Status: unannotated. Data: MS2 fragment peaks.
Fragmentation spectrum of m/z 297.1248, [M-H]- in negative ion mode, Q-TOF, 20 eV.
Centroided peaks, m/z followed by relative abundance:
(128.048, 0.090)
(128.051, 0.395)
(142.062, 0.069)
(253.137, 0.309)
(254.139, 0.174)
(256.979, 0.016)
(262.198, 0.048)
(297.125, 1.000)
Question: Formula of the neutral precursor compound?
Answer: C17H18N2O3
Question: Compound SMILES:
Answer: CC1CCC(C(=O)O)CN1C(=O)c1cccc2cccnc12
